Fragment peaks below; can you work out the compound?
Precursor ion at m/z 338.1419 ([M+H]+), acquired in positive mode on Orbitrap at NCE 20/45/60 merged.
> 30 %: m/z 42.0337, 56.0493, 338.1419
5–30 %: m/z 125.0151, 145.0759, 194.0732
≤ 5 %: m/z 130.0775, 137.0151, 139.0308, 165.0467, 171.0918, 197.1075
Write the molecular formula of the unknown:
C20H20ClN3
Propose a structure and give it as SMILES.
Clc1ccc(C2(c3ccc(-c4cn[nH]c4)cc3)CCNCC2)cc1
